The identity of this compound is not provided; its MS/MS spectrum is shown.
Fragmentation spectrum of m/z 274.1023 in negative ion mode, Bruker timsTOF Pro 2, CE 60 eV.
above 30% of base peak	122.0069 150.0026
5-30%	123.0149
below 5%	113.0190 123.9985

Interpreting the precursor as [M-H]- gives M = 274.1023 + 1.0073, i.e. 275.1096 Da.
25 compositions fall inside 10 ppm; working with C14H17N3OS (+1.2 ppm; RDBE 8).
Explaining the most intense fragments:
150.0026 C7H4NOS-, loss of C7H12N2
123.0149 C6H5NS-, loss of C8H11N2O
122.0069 C6H4NS-, loss of C8H12N2O
Bond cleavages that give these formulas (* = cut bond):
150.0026 *Sc1ccc(NC(*)=O)cc1
123.0149 *Nc1ccc(S*)cc1
122.0069 *Nc1ccc(S*)cc1
These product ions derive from CC(C)C(=O)Nc1ccc(Sc2nccn2C)cc1, molecular formula C14H17N3OS.
